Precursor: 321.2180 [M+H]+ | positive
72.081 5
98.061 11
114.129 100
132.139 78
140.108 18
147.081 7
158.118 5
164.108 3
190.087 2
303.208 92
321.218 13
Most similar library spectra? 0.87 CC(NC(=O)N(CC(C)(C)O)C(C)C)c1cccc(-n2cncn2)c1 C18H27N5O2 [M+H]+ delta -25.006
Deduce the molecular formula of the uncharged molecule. C18H28N2O3
Note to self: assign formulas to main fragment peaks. 303.208 C18H27N2O2+; 140.108 C8H14NO+; 132.139 C7H18NO+; 114.129 C7H16N+; 98.061 C5H8NO+
Total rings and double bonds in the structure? 6
What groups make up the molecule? alcohol; urea; benzene ring
Give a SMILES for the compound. c1cccc2c1C(CNC(=O)N(CC(C)(C)O)C(C)C)CCO2
Name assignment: 1-[(3,4-dihydro-2H-1-benzopyran-4-yl)methyl]-3-(2-hydroxy-2-methylpropyl)-3-(propan-2-yl)urea
Which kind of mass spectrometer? Bruker timsTOF Pro 2
CE: 20 eV
CCS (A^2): 174.5
